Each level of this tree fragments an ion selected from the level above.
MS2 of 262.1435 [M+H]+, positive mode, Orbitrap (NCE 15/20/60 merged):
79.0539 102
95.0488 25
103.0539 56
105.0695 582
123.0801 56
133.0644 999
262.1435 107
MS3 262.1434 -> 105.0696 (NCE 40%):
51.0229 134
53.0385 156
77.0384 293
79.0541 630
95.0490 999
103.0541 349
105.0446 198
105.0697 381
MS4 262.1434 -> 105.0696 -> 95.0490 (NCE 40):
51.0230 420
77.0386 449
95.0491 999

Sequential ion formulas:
C15H20NO3+ -(C7H11NO3)-> C8H9+
formula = C15H19NO3
smiles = Cc1cccc(C(=O)N2CCCCC2C(=O)O)c1C
name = 1-(2,3-DIMETHYLBENZOYL)PIPERIDINE-2-CARBOXYLIC ACID
